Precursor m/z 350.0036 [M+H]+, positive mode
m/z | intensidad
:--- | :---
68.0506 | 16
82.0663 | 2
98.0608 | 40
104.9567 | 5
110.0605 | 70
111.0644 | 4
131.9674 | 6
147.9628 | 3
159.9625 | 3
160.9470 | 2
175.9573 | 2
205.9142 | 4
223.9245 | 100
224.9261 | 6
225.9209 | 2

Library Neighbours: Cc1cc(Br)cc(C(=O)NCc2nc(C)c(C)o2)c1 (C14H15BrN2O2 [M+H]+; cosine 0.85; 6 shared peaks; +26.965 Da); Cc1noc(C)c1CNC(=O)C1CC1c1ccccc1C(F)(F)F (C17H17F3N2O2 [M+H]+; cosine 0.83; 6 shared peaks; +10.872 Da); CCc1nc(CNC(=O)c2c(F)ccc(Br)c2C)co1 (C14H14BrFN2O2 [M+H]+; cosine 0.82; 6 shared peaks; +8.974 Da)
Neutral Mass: 348.9958
Formula: C11H12ClN3O4S2
Smiles: Cc1noc(C)c1CNC(=O)c1cc(Cl)sc1S(N)(=O)=O
Instrument: Bruker timsTOF Pro 2
Collision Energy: 40 eV
Ccs: 170.3
